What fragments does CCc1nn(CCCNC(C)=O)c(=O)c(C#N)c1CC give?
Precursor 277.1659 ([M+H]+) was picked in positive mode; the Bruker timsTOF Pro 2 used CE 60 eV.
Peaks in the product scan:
abundant | 78.0342 80.0497 100.0761 107.0607 119.0603 147.0559 178.0983
less abundant | 91.0546 92.0501 134.0720 161.0714 163.0740
CCS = 169.1
